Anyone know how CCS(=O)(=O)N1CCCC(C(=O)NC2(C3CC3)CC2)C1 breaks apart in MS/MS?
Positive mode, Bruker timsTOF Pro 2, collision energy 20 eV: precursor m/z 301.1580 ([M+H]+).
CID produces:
81.070 ... 3 <C6H9+> / 98.097 ... 100 <C6H12N+> / 122.027 ... 3 <C3H8NO2S+> / 176.074 ... 53 <C7H14NO2S+> / 178.071 ... 4 / 204.069 ... 23 <C8H14NO3S+> / 301.158 ... 32 <C14H25N2O3S+>
Ion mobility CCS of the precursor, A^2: 164.6
